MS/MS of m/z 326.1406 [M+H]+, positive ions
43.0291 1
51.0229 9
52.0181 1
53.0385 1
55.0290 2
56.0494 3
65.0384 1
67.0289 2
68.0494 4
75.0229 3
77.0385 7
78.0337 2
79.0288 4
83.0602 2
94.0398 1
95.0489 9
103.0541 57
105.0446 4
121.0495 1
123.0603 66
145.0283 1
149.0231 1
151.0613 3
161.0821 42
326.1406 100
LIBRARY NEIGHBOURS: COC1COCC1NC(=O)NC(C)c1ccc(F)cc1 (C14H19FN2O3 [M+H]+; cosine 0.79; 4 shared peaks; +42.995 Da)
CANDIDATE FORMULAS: C13H21F2NO6 (-1.1 ppm), C17H16FN5O (-1.7 ppm), C20H15N5 (+1.8 ppm), C13H25Cl2N3O2 (+2.9 ppm); 19 CHNOPSFCl formulas within 5 ppm
FORMULA: C17H16FN5O
FRAGMENTS: 161.0821 C8H9N4+, 123.0603 C8H8F+, 103.0541 C8H7+, 77.0385 C6H5+, 56.0494 C3H6N+
SMILES: O=C(NCCc1ccc(F)cc1)c1ccc2nnc(C3CC3)n2n1
INSTRUMENT: Orbitrap ID-X, MSn scans merged into one pseudo-MS2
COLLISION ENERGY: NCE 20/40/45/60 merged
